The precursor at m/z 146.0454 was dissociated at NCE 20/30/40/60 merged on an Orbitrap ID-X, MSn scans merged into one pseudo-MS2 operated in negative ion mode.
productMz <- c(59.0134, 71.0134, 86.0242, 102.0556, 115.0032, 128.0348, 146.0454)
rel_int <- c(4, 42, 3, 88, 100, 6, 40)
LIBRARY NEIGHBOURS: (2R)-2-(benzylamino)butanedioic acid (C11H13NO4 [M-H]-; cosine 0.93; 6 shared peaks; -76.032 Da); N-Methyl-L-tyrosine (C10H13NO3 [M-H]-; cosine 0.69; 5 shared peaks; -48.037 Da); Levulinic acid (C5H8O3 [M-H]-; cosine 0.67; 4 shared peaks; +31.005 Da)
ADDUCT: [M-H]-
FORMULA: C5H9NO4
FRAGMENTS: 128.0348 C5H6NO3-; 115.0032 C4H3O4-; 102.0556 C4H8NO2-; 86.0242 C3H4NO2-; 71.0134 C3H3O2-; 59.0134 C2H3O2-
CLASS: Organic acids and derivatives > Carboxylic acids and derivatives > Amino acids, peptides, and analogues
GROUPS: carboxylic acid; secondary amine
NAME: N-methyl-D-aspartic acid
SMILES: CNC(CC(=O)O)C(=O)O
